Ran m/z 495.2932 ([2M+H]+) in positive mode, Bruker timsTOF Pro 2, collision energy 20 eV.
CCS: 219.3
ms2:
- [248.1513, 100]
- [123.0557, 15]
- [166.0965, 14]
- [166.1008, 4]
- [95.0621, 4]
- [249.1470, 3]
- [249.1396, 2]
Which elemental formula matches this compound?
C12H17N5O
What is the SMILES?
Cc1c(C(=O)N(C)Cc2cnn(C)c2)cnn1C
Molecule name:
N,1,5-trimethyl-N-[(1-methyl-1H-pyrazol-4-yl)methyl]-1H-pyrazole-4-carboxamide
